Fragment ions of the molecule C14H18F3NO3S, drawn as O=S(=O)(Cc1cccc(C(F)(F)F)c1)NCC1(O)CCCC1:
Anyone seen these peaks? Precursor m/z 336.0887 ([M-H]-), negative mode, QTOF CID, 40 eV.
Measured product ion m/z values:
strong (>30%): 91.9795 [CH2NO2S-] 238.0094
medium (5-30%): 63.9607 [O2S-]
weak (<5%): 92.0500
CCS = 190.9
